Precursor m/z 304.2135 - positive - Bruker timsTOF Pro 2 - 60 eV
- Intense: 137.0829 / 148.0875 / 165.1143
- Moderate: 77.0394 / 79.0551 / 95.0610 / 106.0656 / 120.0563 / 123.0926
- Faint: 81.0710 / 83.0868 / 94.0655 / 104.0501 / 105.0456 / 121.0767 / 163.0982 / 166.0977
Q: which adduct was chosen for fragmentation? [M+H]+
Which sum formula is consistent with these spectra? C16H25N5O
Write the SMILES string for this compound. CNC(=O)C1CCC(Nc2nc(N)nc3c2CCCC3)CC1
